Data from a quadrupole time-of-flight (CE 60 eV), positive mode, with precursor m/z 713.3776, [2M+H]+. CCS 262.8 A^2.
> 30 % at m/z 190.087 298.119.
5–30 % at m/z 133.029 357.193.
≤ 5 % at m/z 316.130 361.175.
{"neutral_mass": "356.1848", "precursor_ion": "C38H49N8O6+", "fragments": "357.193 C19H25N4O3+; 298.119 C16H16N3O3+; 190.087 C11H12NO2+", "formula": "C19H24N4O3", "rdbe": "10", "groups": "amide; benzene ring; piperidine", "smiles": "CCN(C)C(=O)c1cccc(C(=O)N2CCC(c3nc(C)no3)CC2)c1"}
